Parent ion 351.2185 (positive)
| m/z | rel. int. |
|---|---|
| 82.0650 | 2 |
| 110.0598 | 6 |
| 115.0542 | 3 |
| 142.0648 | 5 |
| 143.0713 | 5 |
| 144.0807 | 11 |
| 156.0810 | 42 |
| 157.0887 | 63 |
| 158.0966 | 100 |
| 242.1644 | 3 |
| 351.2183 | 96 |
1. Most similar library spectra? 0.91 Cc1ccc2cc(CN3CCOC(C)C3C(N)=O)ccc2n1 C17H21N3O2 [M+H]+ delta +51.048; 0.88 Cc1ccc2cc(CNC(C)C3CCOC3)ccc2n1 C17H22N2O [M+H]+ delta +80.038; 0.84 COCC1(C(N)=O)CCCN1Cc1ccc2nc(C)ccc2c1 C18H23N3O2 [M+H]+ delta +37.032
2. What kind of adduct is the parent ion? [M+H]+
3. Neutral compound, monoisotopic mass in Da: 350.2107
4. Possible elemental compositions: C21H26N4O (+1.6 ppm), C17H31FO6 (+2.2 ppm), C16H32FN2O3P (-6.4 ppm), C14H31N4O4P (+8.4 ppm), C21H31FOS (+9.3 ppm); 28 CHNOPSFCl formulas within 10 ppm
5. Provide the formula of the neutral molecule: C21H26N4O
6. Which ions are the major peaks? 158.0966 C11H12N+; 157.0887 C11H11N+; 156.0810 C11H10N+
7. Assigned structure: Cc1ccc2cc(CN3CCN(Cc4c(C)noc4C)CC3)ccc2n1
8. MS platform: Bruker timsTOF Pro 2
9. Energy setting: stepped 20/40/60 eV
10. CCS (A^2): 193.9
